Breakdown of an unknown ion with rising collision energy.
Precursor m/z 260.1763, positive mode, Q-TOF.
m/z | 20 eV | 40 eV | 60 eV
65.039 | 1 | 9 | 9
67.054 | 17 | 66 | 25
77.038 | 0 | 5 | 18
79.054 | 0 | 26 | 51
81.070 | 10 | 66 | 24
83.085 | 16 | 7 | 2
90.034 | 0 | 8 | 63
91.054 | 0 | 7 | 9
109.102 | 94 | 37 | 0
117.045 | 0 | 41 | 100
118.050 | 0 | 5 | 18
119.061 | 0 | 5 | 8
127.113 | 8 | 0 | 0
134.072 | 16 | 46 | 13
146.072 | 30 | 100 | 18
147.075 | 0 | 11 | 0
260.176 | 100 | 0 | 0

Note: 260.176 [C15H22N3O+] is the top peak at low CE, replaced by 117.045 [C7H5N2+] once the energy is high.
Q: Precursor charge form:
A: [M+H]+
Q: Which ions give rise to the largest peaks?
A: 146.072 C8H8N3+, 134.072 C7H8N3+, 117.045 C7H5N2+, 109.102 C8H13+, 90.034 C6H4N+, 83.085 C6H11+, 81.070 C6H9+, 79.054 C6H7+
Q: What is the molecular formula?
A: C15H21N3O
Q: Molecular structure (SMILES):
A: Cc1nc(NCC2CCOC(C)(C)C2)ccc1C#N
